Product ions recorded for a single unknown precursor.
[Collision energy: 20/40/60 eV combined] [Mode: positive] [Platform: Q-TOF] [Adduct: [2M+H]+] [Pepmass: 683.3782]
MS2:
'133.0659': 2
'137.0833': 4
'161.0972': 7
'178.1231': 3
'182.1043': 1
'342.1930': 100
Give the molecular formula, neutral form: C18H23N5O2. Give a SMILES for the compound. COc1ccccc1C1(CNC(=O)C2Cn3c(C)nnc3CN2)CC1.
